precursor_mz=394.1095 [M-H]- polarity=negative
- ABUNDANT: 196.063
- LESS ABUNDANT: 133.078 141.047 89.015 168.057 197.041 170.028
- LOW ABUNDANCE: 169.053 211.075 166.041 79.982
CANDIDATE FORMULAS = C18H17N7O2S (+0.8 ppm), C15H23F6NS2 (-2.1 ppm), C12H25ClF2N3O5P (-5.2 ppm), C22H19ClFN3O (-8.3 ppm); 149 CHNOPSFCl formulas within 10 ppm
FORMULA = C18H17N7O2S
SMILES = c1(CNc2ccc3nnc(-c4ccccn4)n3n2)ccc(S(N)(=O)=O)c(C)c1
INSTRUMENT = Bruker timsTOF Pro 2
COLLISION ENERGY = 40 eV
CCS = 189.4
